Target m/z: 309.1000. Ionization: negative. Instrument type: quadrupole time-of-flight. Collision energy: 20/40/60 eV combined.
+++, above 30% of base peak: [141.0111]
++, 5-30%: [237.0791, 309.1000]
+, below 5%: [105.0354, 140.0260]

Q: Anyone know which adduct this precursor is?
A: [M-H]-
Q: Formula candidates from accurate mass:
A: C15H19ClN2O3 (-3.7 ppm), C12H22O7S (-4.3 ppm), C9H11FN10O2 (+7.2 ppm); 45 CHNOPSFCl formulas within 10 ppm
Q: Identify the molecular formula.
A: C15H19ClN2O3
Q: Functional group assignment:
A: amide; lactam; benzene ring; aryl chloride
Q: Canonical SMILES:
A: Cc1cc(Cl)ccc1OC(C)C(=O)NC1CCC(=O)NC1
